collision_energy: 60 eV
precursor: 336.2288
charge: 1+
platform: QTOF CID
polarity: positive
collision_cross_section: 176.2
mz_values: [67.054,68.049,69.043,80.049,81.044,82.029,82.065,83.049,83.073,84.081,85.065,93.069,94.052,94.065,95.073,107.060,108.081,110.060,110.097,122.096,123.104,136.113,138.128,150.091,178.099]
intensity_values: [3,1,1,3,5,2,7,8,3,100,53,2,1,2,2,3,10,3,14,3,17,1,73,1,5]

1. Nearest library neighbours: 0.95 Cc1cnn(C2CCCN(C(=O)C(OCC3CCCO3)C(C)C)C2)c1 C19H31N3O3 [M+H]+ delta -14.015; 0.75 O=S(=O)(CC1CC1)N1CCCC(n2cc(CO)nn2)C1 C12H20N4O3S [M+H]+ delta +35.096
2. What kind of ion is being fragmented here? [M+H]+
3. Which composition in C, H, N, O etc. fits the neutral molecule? C18H29N3O3
4. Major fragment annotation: 138.128 C9H16N+; 123.104 C8H13N+; 110.097 C7H12N+; 85.065 C5H9O+; 84.081 C5H10N+
5. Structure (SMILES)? CC(C)C(OCC1CCCO1)C(=O)N1CCCC(n2cccn2)C1
